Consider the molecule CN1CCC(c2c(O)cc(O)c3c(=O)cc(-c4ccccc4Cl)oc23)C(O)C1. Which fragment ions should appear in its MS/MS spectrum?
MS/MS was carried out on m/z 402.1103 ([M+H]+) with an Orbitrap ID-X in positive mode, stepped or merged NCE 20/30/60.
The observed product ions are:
m/z 42.034 (181) [C2H4N+] 44.049 (266) [C2H6N+] 70.065 (1000) [C4H8N+] 71.049 (21) [C4H7O+] 94.065 (21) [C6H8N+] 96.081 (49) [C6H10N+] 114.091 (90) [C6H12NO+] 138.994 (45) 177.055 (29) [C10H9O3+] 191.034 (21) [C10H7O4+] 205.049 (26) [C11H9O4+] 222.113 (34) 248.092 (37) [C13H14NO4+] 301.027 (23) [C16H10ClO4+] 341.058 (372) [C19H14ClO4+] 384.100 (37) [C21H19ClNO4+] 402.111 (447) [C21H21ClNO5+].
